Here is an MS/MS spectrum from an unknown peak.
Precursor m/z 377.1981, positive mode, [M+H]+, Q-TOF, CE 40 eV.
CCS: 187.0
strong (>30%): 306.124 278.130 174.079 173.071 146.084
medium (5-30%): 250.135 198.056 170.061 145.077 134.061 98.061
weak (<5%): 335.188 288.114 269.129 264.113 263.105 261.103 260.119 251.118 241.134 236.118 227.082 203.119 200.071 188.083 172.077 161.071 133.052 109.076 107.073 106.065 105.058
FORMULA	C22H24N4O2
SMILES	Cc1c(NCc2cc(=O)n3cccc(C)c3n2)cccc1C(=O)N1CCCC1
